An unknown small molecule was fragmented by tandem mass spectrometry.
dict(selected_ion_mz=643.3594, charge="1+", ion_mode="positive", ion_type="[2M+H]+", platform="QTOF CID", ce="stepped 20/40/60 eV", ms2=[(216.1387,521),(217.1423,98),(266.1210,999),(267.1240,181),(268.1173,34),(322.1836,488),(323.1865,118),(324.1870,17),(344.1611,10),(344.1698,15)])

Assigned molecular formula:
C18H27NO2S
Structural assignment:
CC(C)(C)S(=O)Cc1cccc(NC(=O)C2CCCCC2)c1
Chemical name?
N-{3-[(2-methylpropane-2-sulfinyl)methyl]phenyl}cyclohexanecarboxamide
